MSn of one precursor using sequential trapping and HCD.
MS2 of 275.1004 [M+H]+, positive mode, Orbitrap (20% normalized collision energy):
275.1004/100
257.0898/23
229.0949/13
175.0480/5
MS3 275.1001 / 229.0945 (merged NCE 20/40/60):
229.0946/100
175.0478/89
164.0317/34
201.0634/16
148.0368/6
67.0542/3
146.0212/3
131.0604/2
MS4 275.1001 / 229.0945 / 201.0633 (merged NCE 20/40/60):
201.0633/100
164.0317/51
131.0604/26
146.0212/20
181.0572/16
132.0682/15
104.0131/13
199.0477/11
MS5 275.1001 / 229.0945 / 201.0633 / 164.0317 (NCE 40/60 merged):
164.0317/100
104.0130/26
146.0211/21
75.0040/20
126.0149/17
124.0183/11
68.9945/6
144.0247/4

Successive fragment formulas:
C12H14F3N2O2+, minus CH2O2 gives C11H12F3N2+, minus C2H4 gives C9H8F3N2+, minus FH4N gives C9H4F2N+
1. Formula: C12H13F3N2O2
2. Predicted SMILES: O=C(O)C1CCN(c2ccc(C(F)(F)F)cn2)CC1
